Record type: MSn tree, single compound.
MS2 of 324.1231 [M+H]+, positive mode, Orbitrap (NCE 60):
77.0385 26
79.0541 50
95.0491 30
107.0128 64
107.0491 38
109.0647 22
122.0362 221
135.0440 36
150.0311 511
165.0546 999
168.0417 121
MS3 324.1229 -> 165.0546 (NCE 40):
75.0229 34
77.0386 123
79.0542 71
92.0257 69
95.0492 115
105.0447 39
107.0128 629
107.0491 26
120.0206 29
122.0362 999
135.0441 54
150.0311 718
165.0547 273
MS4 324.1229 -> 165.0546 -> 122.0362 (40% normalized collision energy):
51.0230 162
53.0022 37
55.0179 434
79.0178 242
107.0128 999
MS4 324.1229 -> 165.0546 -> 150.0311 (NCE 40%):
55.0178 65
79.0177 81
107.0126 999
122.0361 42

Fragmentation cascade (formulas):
C19H18NO4+ -(C10H9NO)-> C9H9O3+ -(C2H3O)-> C7H6O2+
C19H18NO4+ -(C10H9NO)-> C9H9O3+ -(CH3)-> C8H6O3+
{"formula": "C19H17NO4", "smiles": "COc1cccc(OC)c1C(=O)Oc1cccc2ccc(C)nc12", "name": "GNF-Pf-1456"}
